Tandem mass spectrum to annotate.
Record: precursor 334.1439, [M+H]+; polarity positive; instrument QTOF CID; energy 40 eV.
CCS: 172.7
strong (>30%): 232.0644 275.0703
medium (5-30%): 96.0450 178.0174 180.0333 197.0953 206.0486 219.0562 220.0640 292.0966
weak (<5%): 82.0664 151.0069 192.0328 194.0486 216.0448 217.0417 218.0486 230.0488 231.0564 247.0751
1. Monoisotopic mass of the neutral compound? 333.1356
2. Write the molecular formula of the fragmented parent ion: C16H21ClN5O+
3. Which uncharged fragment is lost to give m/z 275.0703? C3H9N
4. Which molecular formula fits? C16H20ClN5O
5. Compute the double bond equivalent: 9
6. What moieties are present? nitrile, urea, pyridine, piperidine, aryl chloride
7. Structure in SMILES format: Cc1c(Cl)cnc(N2CCC3C(C2)NC(=O)N3C(C)C)c1C#N
